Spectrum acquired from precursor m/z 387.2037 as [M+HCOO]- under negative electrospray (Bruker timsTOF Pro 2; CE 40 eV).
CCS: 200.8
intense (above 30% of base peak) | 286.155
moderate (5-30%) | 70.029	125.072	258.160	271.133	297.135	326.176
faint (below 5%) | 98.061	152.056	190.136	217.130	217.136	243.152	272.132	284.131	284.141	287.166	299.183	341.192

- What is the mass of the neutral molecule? 342.2056
- Can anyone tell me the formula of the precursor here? C20H27N4O4-
- Which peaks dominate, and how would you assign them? 297.135 C16H17N4O2-, 286.155 C16H20N3O2-, 217.136 C13H17N2O-, 125.072 C6H9N2O-, 70.029 C3H4NO-
- Assign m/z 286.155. C16H20N3O2-
- What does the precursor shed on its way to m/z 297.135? C4H10O2
- What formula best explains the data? C19H26N4O2
- Rings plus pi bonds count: 9
- functional_groups: tertiary amine, urea, benzene ring, pyrrolidine
- Connectivity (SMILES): CCc1noc(C)c1NC(=O)NC1CN(Cc2ccccc2)CC1C
